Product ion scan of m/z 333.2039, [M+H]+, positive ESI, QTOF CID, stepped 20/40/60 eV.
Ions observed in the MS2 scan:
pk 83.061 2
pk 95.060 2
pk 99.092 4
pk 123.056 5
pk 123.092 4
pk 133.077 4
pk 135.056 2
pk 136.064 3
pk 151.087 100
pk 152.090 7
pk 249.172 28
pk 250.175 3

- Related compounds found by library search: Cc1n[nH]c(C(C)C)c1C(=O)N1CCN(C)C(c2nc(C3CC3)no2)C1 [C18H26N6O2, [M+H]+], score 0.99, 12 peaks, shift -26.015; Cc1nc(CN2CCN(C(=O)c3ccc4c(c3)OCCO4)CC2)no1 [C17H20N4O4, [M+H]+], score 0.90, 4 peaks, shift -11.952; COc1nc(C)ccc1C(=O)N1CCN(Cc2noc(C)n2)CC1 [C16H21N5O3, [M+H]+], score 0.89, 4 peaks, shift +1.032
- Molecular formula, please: C16H24N6O2
- In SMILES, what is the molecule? Cc1noc(C2CN(C(=O)c3c(C)n[nH]c3C(C)C)CCN2C)n1
